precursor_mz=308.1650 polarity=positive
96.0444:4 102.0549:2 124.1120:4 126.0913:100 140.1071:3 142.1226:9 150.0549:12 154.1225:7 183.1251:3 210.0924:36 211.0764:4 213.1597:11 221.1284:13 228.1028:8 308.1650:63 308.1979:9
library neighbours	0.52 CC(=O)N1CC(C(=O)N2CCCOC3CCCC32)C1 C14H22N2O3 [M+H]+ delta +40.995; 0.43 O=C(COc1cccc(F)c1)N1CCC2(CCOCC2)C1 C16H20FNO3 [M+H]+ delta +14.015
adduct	[M+H]+
candidate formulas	C13H21N7S (-0.6 ppm), C14H27Cl2N3 (-1.6 ppm), C17H22FNO3 (-2.1 ppm), C10H19F2N7O2 (+2.9 ppm); 13 CHNOPSFCl formulas within 5 ppm
formula	C17H22FNO3
fragments	228.1028 C11H15FNO3+; 210.0924 C11H13FNO2+; 150.0549 C8H8NO2+; 142.1226 C8H16NO+; 126.0913 C7H12NO+
smiles	Cc1ccc(F)c(OCC(=O)N2CCOC3CCCCC32)c1
instrument	Orbitrap ID-X
collision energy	20% (normalized)
